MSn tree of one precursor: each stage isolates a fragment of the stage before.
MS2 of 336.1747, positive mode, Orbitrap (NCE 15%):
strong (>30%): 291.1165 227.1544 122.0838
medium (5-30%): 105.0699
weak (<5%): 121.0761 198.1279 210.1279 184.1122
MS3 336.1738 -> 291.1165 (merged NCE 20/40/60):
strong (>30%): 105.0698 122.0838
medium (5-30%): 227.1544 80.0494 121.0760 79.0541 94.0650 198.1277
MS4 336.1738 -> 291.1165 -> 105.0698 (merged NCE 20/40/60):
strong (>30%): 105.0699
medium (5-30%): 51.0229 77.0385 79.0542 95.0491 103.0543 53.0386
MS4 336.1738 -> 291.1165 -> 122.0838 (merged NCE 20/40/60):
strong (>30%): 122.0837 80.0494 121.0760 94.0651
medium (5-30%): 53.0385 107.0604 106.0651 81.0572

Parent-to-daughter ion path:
C17H26N3O2S+ -(C2H7N)-> C15H19N2O2S+ -(C7H10N2O2S)-> C8H9+
C17H26N3O2S+ -(C2H7N)-> C15H19N2O2S+ -(C8H9O2S)-> C7H10N2+
1. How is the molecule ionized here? [M+H]+
2. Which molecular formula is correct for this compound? C17H25N3O2S
3. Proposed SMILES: Cc1cccc(CS(=O)(=O)NCC(c2cccn2C)N(C)C)c1
